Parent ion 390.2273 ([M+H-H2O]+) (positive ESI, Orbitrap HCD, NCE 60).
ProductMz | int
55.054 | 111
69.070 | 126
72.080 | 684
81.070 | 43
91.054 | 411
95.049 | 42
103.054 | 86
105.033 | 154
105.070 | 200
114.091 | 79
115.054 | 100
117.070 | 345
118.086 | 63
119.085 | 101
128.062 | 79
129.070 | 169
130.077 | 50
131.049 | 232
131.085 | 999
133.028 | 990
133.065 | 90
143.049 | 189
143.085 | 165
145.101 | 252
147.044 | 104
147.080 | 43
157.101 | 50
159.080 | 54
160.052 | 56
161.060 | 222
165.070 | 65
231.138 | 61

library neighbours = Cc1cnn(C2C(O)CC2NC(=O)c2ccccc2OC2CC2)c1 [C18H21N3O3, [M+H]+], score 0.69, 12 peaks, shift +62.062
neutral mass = 407.2308
formula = C22H33NO6
fragments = 133.028 C8H5O2+, 131.085 C10H11+, 117.070 C9H9+, 91.054 C7H7+, 72.080 C4H10N+
rdbe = 7
class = Organoheterocyclic compounds / Naphthofurans
groups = ester; lactone; amide; alcohol
name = Berkedrimane B
smiles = O=C1OCC2(O)C1=CCC1C(C)(C)CCC(OC(=O)C(NC(C)=O)C(C)C)C12C
